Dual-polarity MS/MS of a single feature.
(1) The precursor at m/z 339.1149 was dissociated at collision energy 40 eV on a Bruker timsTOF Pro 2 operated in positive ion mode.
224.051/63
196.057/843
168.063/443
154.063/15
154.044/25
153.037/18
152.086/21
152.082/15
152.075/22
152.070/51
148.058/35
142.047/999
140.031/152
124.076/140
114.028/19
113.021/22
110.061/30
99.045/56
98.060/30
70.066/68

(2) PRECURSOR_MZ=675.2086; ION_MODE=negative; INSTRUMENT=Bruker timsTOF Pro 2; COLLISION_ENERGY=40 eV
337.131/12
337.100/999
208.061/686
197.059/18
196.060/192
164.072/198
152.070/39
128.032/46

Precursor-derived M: 338.1076 from 339.1149 as [M+H]+, 338.1079 from 675.2086 as [2M-H]-.
Which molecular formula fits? C16H16F2N2O4. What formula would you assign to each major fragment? from the [M+H]+ precursor, 196.057 C10H8F2NO+, 168.063 C9H8F2N+, 142.047 C7H6F2N+, 140.031 C7H4F2N+, 124.076 C7H10NO+. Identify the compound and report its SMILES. O=C(NC1(C(=O)O)CCC1)C1CC(=O)N(c2cc(F)cc(F)c2)C1.
